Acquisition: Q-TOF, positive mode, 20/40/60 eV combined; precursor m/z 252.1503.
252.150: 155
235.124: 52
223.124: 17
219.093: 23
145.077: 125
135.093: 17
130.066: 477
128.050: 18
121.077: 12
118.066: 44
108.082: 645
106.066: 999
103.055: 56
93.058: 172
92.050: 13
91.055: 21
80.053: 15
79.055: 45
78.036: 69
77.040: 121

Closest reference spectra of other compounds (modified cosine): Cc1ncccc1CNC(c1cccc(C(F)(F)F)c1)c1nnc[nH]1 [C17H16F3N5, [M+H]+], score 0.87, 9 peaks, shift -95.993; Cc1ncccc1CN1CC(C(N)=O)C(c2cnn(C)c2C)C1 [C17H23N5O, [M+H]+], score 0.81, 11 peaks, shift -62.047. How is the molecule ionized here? [M+H]+. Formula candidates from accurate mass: C16H17N3 (+3.1 ppm), C10H19F2N3O2 (-6.0 ppm), C12H23ClFNO (-8.7 ppm); 8 CHNOPSFCl formulas within 10 ppm. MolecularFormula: C16H17N3. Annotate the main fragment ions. 145.077 C9H9N2+; 130.066 C9H8N+; 108.082 C7H10N+; 106.066 C7H8N+; 93.058 C6H7N+. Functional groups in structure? secondary amine; benzene ring; pyridine; indole. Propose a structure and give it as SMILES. Cc1ncccc1CNCc1cc2ccccc2[nH]1.
